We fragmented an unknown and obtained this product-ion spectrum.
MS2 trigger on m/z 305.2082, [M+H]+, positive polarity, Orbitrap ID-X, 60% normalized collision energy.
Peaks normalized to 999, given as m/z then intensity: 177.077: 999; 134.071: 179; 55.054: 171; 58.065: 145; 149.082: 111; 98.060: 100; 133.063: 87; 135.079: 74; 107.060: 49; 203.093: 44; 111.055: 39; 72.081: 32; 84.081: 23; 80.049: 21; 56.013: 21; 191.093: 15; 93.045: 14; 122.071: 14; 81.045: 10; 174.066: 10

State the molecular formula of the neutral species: C15H24N6O
Structure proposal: CN1CCN(c2nccc(CNC(=O)N3CCCC3)n2)CC1
